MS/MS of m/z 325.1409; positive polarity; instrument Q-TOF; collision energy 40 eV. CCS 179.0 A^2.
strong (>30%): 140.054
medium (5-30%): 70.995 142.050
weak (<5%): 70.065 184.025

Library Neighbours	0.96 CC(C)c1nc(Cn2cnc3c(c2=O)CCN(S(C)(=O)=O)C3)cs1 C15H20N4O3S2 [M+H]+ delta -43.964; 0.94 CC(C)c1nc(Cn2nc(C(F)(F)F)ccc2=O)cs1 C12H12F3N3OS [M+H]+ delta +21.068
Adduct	[M+H-H2O]+
Formula	C16H26N2O2S2
Smiles	CC1CCC(NC(=O)CS(=O)Cc2csc(C(C)C)n2)CC1
Name	N-(4-methylcyclohexyl)-2-{[2-(propan-2-yl)-1,3-thiazol-4-yl]methanesulfinyl}acetamide
